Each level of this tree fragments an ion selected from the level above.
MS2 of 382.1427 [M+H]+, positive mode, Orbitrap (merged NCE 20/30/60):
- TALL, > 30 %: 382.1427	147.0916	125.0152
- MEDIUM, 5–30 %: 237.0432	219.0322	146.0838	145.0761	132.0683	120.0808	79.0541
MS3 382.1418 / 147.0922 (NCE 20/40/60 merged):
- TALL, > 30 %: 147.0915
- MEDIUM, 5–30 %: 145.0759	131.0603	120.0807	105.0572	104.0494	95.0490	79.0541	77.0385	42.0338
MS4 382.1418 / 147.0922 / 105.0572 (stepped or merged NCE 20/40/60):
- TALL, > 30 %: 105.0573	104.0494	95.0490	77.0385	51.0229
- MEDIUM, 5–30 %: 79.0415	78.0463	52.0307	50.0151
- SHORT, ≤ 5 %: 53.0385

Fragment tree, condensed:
C20H21ClN5O+, minus C11H10ClN3O gives C9H11N2+, minus C2H4N gives C7H7N+
{"formula": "C20H20ClN5O", "smiles": "CN(C)c1ccc(C=NNC(=O)c2ccn(Cc3ccc(Cl)cc3)n2)cc1"}
